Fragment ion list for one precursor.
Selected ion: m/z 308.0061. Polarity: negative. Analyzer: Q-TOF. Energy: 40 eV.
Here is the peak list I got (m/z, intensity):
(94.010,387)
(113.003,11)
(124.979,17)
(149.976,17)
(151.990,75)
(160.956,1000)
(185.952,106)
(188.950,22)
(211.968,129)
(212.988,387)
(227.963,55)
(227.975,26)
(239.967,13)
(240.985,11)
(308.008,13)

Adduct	[M-H]-
Formula	C12H11Cl2F2NO2
Smiles	O=C(NC1CCCOc2c1ccc(Cl)c2Cl)C(F)F
